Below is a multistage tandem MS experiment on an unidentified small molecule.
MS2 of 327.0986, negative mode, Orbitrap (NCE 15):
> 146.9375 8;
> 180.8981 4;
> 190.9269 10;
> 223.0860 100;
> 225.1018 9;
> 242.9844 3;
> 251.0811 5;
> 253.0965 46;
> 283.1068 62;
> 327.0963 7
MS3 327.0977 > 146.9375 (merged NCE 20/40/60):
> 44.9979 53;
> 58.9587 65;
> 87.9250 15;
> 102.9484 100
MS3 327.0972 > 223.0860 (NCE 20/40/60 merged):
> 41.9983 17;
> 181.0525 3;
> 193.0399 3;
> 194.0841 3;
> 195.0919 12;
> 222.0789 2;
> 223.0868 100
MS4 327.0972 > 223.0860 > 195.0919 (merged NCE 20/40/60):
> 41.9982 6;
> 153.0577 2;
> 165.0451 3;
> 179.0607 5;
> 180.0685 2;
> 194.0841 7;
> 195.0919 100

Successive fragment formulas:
C17H15N2O5- -(C3H4O4)-> C14H11N2O- -(CO)-> C13H11N2-
Adduct:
[M-H]-
Write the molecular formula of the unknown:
C17H16N2O5
Output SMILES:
COc1cc2nc(O)c3c(C)nc(C)c(C(=O)O)c3c2cc1OC
